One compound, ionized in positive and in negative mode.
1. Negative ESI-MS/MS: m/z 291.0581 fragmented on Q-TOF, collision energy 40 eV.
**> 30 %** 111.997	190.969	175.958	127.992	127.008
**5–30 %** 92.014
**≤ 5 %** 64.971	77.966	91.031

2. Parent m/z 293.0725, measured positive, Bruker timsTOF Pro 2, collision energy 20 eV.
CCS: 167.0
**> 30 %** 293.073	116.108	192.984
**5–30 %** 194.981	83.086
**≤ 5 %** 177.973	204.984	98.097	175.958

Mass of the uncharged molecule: 292.0654 from 291.0581 as [M-H]-; 292.0652 from 293.0725 as [M+H]+.
Formula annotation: C11H17ClN2O3S. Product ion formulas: from the [M-H]- precursor, 190.969 C5H4ClN2O2S-, 175.958 C5H3ClNO2S-, 111.997 C5H3ClN-, 64.971 HO2S-. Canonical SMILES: C(C)C(C)C(CO)NS(=O)(=O)c1cncc(Cl)c1.
